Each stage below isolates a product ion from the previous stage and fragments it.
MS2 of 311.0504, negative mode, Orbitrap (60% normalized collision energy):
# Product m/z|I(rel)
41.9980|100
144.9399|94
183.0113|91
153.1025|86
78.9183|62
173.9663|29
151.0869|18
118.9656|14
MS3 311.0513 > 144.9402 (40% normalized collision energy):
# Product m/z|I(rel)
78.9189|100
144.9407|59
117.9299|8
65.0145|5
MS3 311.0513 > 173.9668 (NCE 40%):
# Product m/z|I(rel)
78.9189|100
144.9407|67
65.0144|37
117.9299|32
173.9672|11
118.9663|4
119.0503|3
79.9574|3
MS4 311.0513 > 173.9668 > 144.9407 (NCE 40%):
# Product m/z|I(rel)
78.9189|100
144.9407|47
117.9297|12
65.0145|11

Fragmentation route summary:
C12H16BrN4O- -(C9H14N2O)-> C3H2BrN2-
C12H16BrN4O- -(C8H11NO)-> C4H5BrN3- -(CH3N)-> C3H2BrN2-
Adduct: [M-H]-
Formula: C12H17BrN4O
Smiles: NC1CC2CC(C(=O)NCc3[nH]ncc3Br)CC12
Name: rac-(1R,5R,6S)-6-amino-N-[(4-bromo-1H-pyrazol-5-yl)methyl]bicyclo[3.2.0]heptane-3-carboxamide
